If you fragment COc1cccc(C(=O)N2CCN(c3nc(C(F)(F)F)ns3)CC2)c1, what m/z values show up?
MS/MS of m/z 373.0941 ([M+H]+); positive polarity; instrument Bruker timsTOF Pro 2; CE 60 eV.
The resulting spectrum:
77.039 [1.00]; 79.054 [0.09]; 92.026 [0.52]; 107.049 [0.81]; 135.044 [0.36]
CCS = 186.2
